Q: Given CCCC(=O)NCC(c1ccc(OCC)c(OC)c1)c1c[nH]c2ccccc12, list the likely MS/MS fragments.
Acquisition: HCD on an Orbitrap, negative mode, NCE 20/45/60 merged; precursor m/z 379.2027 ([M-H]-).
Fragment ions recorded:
41.9979 9
86.0603 27
207.0679 15
235.0625 100
236.0704 26
250.0860 91
379.2000 63
